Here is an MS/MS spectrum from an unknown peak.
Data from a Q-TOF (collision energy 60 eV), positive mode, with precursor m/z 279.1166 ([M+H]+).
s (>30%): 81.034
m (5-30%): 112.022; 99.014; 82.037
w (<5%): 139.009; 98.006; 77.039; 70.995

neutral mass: 278.1089
precursor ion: C14H19N2O2S+
fragments: 139.009 C6H5NOS+; 112.022 C5H6NS+; 99.014 C4H5NS+; 81.034 C5H5O+
formula: C14H18N2O2S
rdbe: 7
groups: amide; furan; thiazole
name: N-[(furan-2-yl)methyl]-2-[4-(2-methylpropyl)-1,3-thiazol-2-yl]acetamide
smiles: CC(C)Cc1csc(CC(=O)NCc2ccco2)n1
